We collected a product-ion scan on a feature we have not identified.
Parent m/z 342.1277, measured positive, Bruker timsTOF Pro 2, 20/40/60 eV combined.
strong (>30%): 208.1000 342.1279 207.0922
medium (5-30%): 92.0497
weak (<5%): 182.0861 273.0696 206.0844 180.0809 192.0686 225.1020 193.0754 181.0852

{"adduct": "[M+H]+", "formula": "C18H19N3O2S", "smiles": "Cc1ccc2nc(-c3cccc(S(=O)(=O)N4CCCC4)c3)cn2c1", "name": "1-(3-{6-methylimidazo[1,2-a]pyridin-2-yl}benzenesulfonyl)pyrrolidine"}
